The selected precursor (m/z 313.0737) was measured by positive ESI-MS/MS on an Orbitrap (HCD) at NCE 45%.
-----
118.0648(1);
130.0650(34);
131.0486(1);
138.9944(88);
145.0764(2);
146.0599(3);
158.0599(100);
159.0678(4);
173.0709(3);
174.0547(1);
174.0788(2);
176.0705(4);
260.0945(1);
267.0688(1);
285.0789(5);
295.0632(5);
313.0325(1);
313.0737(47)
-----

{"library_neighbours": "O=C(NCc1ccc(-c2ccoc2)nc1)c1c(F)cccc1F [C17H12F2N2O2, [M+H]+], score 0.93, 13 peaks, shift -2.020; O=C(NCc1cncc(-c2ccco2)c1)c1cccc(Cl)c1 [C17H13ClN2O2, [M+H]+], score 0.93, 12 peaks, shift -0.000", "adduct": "[M+H]+", "formula": "C17H13ClN2O2", "fragments": "158.0599 C10H8NO+; 138.9944 C7H4ClO+; 130.0650 C9H8N+", "smiles": "O=C(NCc1ccc(-c2ccco2)nc1)c1ccccc1Cl"}
